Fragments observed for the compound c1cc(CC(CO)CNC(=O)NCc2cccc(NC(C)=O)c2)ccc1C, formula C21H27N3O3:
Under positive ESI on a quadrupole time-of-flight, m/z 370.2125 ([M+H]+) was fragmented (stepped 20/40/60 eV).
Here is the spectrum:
- 370.2119 <37>
- 352.2019 <77>
- 180.1389 <352>
- 165.1029 <430>
- 148.0763 <999>
- 145.1016 <204>
- 130.0779 <44>
- 117.0703 <27>
- 107.0495 <21>
- 106.0657 <287>
- 105.0703 <364>
- 79.0547 <48>
- 77.0390 <39>
Ion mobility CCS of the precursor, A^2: 183.4
